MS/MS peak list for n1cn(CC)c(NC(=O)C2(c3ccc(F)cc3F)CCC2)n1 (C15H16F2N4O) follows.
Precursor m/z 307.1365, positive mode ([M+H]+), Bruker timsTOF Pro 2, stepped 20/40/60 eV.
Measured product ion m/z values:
mass/charge	RA %
113.0825	9
119.0294	12
127.0357	100
139.0357	35
147.0607	5
167.0671	91
279.1056	6
307.1373	79
CCS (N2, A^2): 166.9
